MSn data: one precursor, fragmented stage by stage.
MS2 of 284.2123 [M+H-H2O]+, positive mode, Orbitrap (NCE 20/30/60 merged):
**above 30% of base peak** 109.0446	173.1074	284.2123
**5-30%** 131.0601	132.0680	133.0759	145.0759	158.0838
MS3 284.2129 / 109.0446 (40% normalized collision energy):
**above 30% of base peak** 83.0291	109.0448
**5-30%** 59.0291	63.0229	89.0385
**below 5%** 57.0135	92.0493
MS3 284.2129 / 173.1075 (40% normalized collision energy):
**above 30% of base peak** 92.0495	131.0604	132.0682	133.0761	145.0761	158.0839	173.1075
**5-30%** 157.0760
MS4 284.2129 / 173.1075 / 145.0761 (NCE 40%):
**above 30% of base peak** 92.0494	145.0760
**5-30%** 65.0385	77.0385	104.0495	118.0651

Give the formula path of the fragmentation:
C18H26N3+, minus C7H13N gives C11H13N2+, minus C2H4 gives C9H9N2+
Elemental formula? C18H27N3O. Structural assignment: CCCn1c(CNCC2(O)CCCCC2)nc2ccccc21.
